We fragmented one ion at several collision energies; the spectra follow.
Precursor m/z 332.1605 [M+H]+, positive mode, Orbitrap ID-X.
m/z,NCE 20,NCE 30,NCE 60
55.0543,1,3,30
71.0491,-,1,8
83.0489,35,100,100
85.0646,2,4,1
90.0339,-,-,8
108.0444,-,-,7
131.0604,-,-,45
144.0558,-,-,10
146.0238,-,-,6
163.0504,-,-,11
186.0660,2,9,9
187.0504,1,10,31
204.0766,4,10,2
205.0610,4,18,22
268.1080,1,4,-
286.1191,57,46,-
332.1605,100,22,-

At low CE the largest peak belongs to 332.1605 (C17H22N3O4+); by high CE, 83.0489 (C5H7O+) is largest.
Q: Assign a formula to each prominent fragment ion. 286.1191 C15H16N3O3+, 204.0766 C10H10N3O2+, 187.0504 C10H7N2O2+, 131.0604 C8H7N2+, 83.0489 C5H7O+, 55.0543 C4H7+
Q: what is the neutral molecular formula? C17H21N3O4
Tentative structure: CCOC1COCCC1NC(=O)c1cccn2c(=O)cc(C)nc12
